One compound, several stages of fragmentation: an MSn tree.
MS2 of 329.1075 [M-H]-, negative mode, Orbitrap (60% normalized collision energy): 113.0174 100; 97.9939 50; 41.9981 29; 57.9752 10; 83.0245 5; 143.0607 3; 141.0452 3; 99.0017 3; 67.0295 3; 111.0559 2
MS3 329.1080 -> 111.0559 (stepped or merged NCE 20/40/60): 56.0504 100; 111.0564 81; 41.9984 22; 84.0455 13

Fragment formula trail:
C16H17N4O2S- -(C11H10N2OS)-> C5H7N2O-
Which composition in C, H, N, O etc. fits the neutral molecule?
C16H18N4O2S
Inferred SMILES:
C=CCNC(=O)CNC(=O)c1cccc(-n2ccnc2SC)c1
Name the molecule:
2-({3-[2-(methylsulfanyl)-1H-imidazol-1-yl]phenyl}formamido)-N-(prop-2-en-1-yl)acetamide
